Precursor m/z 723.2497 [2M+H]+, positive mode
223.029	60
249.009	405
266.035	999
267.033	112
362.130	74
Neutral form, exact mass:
361.1209
Empirical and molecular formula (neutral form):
C16H19N5O3S
Total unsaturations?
10
Which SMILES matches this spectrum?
O=C(NC1CCCCCC1)c1nc2n(n1)-c1ccccc1S(=O)(=O)N2
MS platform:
Bruker timsTOF Pro 2
CE:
60 eV
CCS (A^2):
279.6
